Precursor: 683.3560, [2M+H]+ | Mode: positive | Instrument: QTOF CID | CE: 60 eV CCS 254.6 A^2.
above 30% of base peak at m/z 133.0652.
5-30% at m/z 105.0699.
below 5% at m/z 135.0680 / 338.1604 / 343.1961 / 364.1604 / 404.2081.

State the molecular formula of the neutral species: C19H23N3O3. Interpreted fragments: 133.0652 C9H9O+, 105.0699 C8H9+. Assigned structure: O=C(c1cc(C)no1)N1CCCC(NC(=O)c2c(C)cccc2C)C1.
